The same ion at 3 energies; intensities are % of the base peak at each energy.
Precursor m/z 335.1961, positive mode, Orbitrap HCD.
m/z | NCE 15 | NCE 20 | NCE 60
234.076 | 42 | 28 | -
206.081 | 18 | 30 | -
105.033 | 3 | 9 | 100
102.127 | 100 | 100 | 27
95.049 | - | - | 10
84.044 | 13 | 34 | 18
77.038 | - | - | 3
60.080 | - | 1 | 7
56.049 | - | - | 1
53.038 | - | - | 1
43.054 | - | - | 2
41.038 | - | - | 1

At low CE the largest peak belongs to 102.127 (C6H16N+); by high CE, 105.033 (C7H5O+) is largest.
- Ionized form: [M+H]+
- Which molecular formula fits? C18H26N2O4
- Suggested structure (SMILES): CCCN(CCC)C(=O)C(CCC(=O)O)NC(=O)c1ccccc1
- Which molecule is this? proglumide
